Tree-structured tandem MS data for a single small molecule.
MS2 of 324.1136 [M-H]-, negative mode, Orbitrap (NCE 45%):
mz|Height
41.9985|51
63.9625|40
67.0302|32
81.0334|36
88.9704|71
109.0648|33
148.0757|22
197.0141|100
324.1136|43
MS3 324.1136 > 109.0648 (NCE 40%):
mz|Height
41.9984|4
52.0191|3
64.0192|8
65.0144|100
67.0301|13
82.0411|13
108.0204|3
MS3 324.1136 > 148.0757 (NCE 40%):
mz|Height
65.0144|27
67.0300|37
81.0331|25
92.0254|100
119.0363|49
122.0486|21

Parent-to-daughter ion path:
C13H18N5O3S- -(C8H11N2O3S)-> C5H7N3-
1. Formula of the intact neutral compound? C13H19N5O3S
2. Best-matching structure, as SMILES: CCn1nccc1NS(=O)(=O)c1cnn2c1OCC(C)(C)C2
